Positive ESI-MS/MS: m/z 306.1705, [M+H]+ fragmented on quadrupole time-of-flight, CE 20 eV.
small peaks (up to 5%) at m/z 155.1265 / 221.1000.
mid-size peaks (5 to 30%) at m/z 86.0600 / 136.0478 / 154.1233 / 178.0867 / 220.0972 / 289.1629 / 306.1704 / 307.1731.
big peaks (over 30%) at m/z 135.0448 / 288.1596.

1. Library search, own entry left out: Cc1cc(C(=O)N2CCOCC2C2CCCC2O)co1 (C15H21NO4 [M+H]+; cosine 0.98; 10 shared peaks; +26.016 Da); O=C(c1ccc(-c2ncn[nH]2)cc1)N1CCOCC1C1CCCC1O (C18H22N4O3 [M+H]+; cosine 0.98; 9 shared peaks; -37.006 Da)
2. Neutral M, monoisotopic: 305.1627
3. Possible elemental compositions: C17H23NO4 (+1.7 ppm), C10H20F5N5 (-2.2 ppm), C18H24FNS (+6.1 ppm); 18 CHNOPSFCl formulas within 10 ppm
4. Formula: C17H23NO4
5. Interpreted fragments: 288.1596 C17H22NO3+; 154.1233 C9H16NO+; 135.0448 C8H7O2+
6. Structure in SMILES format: COc1cccc(C(=O)N2CCOCC2C2CCCC2O)c1
